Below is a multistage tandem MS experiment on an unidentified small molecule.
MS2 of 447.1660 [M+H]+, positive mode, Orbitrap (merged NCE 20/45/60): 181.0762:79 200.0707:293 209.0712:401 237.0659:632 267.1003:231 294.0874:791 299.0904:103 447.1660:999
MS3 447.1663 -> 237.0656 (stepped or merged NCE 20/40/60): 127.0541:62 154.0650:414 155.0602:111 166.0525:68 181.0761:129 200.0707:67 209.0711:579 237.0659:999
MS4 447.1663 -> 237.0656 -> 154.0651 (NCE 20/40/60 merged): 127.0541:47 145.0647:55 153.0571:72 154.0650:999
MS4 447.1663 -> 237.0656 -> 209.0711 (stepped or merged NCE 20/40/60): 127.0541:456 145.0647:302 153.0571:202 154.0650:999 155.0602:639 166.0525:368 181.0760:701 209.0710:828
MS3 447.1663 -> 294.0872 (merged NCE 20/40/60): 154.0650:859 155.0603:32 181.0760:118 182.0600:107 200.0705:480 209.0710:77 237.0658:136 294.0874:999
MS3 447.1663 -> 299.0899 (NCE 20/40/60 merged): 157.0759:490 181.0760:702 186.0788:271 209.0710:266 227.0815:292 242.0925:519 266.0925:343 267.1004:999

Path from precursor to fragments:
C24H23N4O5+ -(C10H14N2O3)-> C14H9N2O2+ -(CO)-> C13H9N2O+
C24H23N4O5+ -(C8H11NO2)-> C16H12N3O3+
FORMULA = C24H22N4O5
SMILES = COc1ccc(NC(=O)c2cnc3c(c2)c(=O)n(C)c(=O)n3-c2ccc(C)cc2)c(OC)c1
